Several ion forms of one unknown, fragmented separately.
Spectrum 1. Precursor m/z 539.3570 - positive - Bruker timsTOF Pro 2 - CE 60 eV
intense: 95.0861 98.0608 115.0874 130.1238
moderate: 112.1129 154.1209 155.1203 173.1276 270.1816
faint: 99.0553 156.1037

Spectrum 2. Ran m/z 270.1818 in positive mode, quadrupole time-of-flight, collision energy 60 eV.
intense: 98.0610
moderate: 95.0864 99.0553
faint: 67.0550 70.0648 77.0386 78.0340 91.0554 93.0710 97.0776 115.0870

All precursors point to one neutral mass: 269.1749 from 539.3570 as [2M+H]+, 269.1745 from 270.1818 as [M+H]+.
FORMULA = C13H23N3O3
FRAGMENTS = from the [2M+H]+ precursor, 155.1203 C8H15N2O+, 130.1238 C7H16NO+, 115.0874 C5H11N2O+, 98.0608 C5H8NO+, 95.0861 C7H11+
NAME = 1-[(5,5-dimethyloxolan-2-yl)methyl]-3-[(3S)-1-methyl-5-oxopyrrolidin-3-yl]urea
SMILES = C1CC(C)(C)OC1CNC(=O)NC1CC(=O)N(C)C1
